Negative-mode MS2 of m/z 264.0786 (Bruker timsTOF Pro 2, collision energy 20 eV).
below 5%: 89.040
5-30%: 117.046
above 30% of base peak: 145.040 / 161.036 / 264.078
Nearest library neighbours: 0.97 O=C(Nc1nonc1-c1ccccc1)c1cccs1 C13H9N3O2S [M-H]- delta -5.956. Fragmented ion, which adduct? [M-H]-. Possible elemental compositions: C8H11N9S (+0.2 ppm), C10H14F3N3S (-0.7 ppm), C15H11N3O2 (+2.8 ppm), C7H15F4N3OS (-5.0 ppm); 22 CHNOPSFCl formulas within 10 ppm. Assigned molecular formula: C15H11N3O2. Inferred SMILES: O=C(Nc1nonc1-c1ccccc1)c1ccccc1.
